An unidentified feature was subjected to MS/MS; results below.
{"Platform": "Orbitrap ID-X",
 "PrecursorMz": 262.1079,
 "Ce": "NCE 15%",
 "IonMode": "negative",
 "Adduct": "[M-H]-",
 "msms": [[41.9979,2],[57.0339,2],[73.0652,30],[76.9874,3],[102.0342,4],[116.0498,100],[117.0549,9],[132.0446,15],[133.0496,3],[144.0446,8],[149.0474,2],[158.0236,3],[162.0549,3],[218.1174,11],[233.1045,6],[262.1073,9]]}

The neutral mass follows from [M-H]- as 262.1079 + 1.0073 = 263.1152 Da.
Considering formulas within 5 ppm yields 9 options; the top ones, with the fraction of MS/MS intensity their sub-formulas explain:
C8H18N5O3P +1.7 ppm, 28%
C14H17NO4 -2.2 ppm, 100%
C15H18FNS +3.0 ppm, 51%
C7H14FN7O3 +3.7 ppm, 87%
C5H16F3N7S +4.5 ppm, 51%
Fragment-based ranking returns C14H17NO4; error = -2.2 ppm, RDBE = 7.
Assign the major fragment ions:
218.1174 C13H16NO2-, loss of carbon dioxide (CO2)
144.0446 C9H6NO-, loss of C5H10O3
132.0446 C8H6NO-, loss of C6H10O3
116.0498 C8H6N-, loss of C6H10O4
73.0652 C4H9O-, loss of C10H7NO3
Q: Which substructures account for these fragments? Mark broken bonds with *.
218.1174 *C1c2ccccc2CN1C(=O)OC(C)(C)C
116.0498 *C1c2ccccc2CN1*
73.0652 *OC(C)(C)C
Pretty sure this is CC(C)(C)OC(=O)N1Cc2ccccc2C1C(=O)O - formula checks out as C14H17NO4.
